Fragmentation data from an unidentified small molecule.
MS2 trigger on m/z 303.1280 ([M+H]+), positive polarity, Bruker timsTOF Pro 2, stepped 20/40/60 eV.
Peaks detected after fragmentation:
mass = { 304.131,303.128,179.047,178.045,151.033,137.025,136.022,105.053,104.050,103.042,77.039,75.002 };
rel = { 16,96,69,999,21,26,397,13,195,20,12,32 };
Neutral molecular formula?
C15H18N4OS
Proposed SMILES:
CC1CCCC1NC(=O)Nc1nc(-c2ccccc2)ns1
